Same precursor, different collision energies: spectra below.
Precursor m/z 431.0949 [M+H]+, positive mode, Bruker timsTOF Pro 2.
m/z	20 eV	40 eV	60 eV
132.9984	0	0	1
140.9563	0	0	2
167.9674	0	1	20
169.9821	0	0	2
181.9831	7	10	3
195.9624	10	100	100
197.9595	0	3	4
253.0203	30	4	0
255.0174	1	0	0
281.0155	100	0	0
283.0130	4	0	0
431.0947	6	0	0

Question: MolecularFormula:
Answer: C20H19ClN4O3S
Question: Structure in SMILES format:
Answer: CCN(CC(=O)Nc1ccc(NC(C)=O)cc1)C(=O)c1cc2c(Cl)cncc2s1
